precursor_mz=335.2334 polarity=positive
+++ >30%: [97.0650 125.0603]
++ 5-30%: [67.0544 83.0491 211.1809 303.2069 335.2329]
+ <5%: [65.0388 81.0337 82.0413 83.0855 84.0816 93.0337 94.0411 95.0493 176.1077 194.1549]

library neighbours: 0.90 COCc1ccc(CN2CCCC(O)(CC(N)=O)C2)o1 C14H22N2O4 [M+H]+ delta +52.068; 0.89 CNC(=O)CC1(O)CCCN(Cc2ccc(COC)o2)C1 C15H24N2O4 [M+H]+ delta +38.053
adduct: [M+H]+
formula: C19H30N2O3
fragments: 303.2069 C18H27N2O2+, 211.1809 C12H23N2O+, 125.0603 C7H9O2+, 97.0650 C6H9O+, 95.0493 C6H7O+, 83.0491 C5H7O+, 82.0413 C5H6O+, 67.0544 C5H7+
groups: amide; methoxy; tertiary amine; piperidine; furan
smiles: COCc1ccc(CN2CCC(NC(=O)C3CCCCC3)CC2)o1
instrument: Bruker timsTOF Pro 2
collision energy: 20/40/60 eV combined
ccs: 185.8
